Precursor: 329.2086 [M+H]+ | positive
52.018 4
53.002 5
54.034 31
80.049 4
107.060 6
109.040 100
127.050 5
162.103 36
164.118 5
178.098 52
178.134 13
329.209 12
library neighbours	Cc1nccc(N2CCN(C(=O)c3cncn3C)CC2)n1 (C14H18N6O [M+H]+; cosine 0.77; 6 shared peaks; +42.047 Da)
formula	C17H24N6O
fragments	178.098 C9H12N3O+, 162.103 C9H12N3+, 109.040 C5H5N2O+
smiles	Cc1cc(N2CCN(C(=O)c3ccnn3C)CC2)nc(C(C)C)n1
instrument	Orbitrap ID-X, MSn scans merged into one pseudo-MS2
collision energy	merged NCE 20/40/60
